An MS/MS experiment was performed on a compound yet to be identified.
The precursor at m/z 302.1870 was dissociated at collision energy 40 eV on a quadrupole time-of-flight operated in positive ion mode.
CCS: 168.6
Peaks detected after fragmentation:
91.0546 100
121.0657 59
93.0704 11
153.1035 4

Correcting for [M+H]+, the parent compound comes out at 302.1870 - 1.0073 = 301.1797 Da.
Formula: C17H23N3O2, +2.3 ppm, RDBE 8 (one of 15 candidates at 10 ppm).
Consistent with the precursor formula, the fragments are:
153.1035 C8H13N2O+, loss of C9H11NO
121.0657 C8H9O+, loss of C9H15N3O
93.0704 C7H9+, loss of C10H15N3O2
91.0546 C7H7+, loss of C10H17N3O2; benzyl/tropylium
Bond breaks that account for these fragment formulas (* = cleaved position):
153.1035 *C1CCOC1c1ccnn1C
121.0657 *Cc1ccccc1OC
93.0704 *Cc1ccccc1*
91.0546 *Cc1ccccc1*
Spectrum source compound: COc1ccccc1CNCC1CCOC1c1ccnn1C, C17H23N3O2.
The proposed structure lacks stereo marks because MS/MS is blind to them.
